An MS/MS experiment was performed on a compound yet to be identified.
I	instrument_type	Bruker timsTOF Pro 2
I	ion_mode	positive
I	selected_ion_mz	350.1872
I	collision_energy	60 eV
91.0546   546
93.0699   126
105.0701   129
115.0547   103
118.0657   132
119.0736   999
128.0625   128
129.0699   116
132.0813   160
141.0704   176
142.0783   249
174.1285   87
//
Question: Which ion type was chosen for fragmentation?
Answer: [M+H]+
Question: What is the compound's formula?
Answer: C21H23N3O2
Question: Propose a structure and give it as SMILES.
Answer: O=C(COCC1CC1)NCc1ccc(Cn2cnc3ccccc32)cc1
